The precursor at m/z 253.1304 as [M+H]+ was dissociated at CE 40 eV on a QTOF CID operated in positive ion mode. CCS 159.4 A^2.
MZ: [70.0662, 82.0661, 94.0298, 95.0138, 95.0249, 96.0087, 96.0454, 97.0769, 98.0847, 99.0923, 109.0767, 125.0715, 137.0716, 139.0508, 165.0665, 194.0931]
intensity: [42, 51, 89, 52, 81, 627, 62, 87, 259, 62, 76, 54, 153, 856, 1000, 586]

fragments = 194.0931 C9H12N3O2+, 165.0665 C8H9N2O2+, 139.0508 C6H7N2O2+, 98.0847 C5H10N2+, 96.0087 C4H2NO2+
formula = C11H16N4O3
rdbe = 6
smiles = CNC(=O)CN1CCN(C(=O)c2ccon2)CC1
